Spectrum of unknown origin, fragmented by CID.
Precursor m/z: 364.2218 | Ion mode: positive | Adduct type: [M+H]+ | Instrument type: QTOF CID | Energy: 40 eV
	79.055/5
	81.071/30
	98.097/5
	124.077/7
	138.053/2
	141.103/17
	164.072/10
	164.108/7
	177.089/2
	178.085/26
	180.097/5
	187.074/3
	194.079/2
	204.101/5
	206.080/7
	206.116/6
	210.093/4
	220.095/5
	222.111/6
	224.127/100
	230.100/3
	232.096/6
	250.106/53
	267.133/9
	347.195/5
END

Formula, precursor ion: C17H29F3N3O2+
What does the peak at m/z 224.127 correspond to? C10H17F3NO+
Top-ranked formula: C17H28F3N3O2
From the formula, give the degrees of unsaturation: 4
Name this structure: N-[3-(aminomethyl)cyclopentyl]-5-(trifluoromethyl)-9-oxa-2-azaspiro[5.5]undecane-2-carboxamide
Predicted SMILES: NCC1CCC(NC(=O)N2CCC(C(F)(F)F)C3(CCOCC3)C2)C1
